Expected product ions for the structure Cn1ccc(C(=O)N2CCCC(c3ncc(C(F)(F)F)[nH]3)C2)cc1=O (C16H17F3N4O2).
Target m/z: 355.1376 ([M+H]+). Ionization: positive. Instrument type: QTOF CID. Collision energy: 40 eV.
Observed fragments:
80.0502 0.20
108.0454 0.30
136.0398 0.49 C7H6NO2+
161.0717 0.24
181.0776 0.59
183.0733 0.36 C9H9F2N2+
244.0879 0.13
272.0830 1.00
287.1305 0.18 C15H16FN4O+
295.1190 0.80 C16H15N4O2+
315.1252 0.42 C16H16FN4O2+
